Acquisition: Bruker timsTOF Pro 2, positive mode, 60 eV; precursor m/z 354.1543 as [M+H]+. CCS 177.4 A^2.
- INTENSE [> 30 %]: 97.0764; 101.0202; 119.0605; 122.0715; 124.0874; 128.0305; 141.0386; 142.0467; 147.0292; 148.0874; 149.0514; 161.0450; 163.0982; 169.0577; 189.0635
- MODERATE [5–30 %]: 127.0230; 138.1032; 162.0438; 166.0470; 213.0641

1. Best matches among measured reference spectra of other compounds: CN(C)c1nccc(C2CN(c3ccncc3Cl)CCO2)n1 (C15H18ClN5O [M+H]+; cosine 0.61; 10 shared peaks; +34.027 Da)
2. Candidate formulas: C16H18F3N5O (+1.9 ppm), C14H23F3N3O2P (-2.8 ppm), C16H26F3NS2 (+3.2 ppm); 54 CHNOPSFCl formulas within 10 ppm
3. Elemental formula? C16H18F3N5O
4. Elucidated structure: c1cc(N2CCOC(c3ccnc(N(C)C)n3)C2)cc(C(F)(F)F)n1
